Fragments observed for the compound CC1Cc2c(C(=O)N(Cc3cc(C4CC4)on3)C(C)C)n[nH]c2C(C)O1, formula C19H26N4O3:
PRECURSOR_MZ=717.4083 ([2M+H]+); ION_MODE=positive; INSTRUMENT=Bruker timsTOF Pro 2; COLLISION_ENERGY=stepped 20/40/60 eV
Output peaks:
s, above 30% of base peak | 359.208 179.082
m, 5-30% | 181.134 317.161 299.150 208.109 250.155
w, below 5% | 161.072
CCS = 274.2
